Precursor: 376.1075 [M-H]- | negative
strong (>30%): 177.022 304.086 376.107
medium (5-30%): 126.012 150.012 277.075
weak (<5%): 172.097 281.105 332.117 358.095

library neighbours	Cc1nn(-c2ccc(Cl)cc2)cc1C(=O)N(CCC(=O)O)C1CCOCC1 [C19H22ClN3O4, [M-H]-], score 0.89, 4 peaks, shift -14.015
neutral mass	377.1142
candidate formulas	C18H20ClN3O4 (+1.4 ppm), C24H15N3O2 (-4.4 ppm), C9H25ClN7O3PS (-4.8 ppm), C11H16F5N5O4 (+6.7 ppm), C23H20ClNO2 (-9.2 ppm); 120 CHNOPSFCl formulas within 10 ppm
formula	C18H20ClN3O4
fragments	304.086 C15H15ClN3O2-, 177.022 C9H6ClN2-
groups	carboxylic acid, amide, benzene ring, pyrazole, aryl chloride
smiles	O=C(O)CCN(C(=O)c1cnn(-c2ccc(Cl)cc2)c1)C1CCOCC1
name	3-{1-[1-(4-chlorophenyl)-1H-pyrazol-4-yl]-N-(oxan-4-yl)formamido}propanoic acid
instrument	Bruker timsTOF Pro 2
collision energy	stepped 20/40/60 eV
ccs	192.7
